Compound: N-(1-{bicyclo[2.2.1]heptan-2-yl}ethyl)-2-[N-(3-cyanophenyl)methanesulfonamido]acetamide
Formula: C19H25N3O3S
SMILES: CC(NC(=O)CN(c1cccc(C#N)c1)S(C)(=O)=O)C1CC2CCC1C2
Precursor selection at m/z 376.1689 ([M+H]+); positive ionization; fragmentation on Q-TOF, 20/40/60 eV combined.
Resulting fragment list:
131.0611 100 C8H7N2+
81.0699 94 C6H9+
123.1172 73 C9H15+
254.0599 31
376.1696 25 C19H26N3O3S+
209.0385 23
79.0544 14 C6H7+
175.0745 12
67.0544 12 C5H7+
158.0719 4 C9H8N3+
104.0499 3 C7H6N+
77.0387 3 C6H5+
297.1845 3 C18H23N3O+
256.0570 2
95.0860 2 C7H11+
211.0358 2
Ion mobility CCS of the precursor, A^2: 191.1
